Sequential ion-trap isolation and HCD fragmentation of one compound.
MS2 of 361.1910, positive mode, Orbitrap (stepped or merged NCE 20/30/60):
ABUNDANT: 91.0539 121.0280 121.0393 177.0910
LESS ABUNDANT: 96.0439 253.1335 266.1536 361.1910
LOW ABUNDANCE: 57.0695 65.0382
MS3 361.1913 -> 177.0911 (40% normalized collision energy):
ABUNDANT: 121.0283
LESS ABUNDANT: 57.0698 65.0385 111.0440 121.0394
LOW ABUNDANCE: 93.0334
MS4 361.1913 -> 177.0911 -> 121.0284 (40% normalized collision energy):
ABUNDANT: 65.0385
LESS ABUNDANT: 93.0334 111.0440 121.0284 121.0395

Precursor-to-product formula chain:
C23H25N2O2+ -(C12H12N2)-> C11H13O2+ -(C4H8)-> C7H5O2+
ADDUCT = [M+H]+
FORMULA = C23H24N2O2
SMILES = CC(C)COc1ccc(C(=O)N(Cc2ccccc2)c2ccccn2)cc1
